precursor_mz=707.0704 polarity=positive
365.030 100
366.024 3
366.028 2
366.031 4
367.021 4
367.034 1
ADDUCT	[2M+Na]+
FORMULA	C13H9F3N4O2S
INSTRUMENT	Bruker timsTOF Pro 2
COLLISION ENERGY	20 eV
CCS	257.9
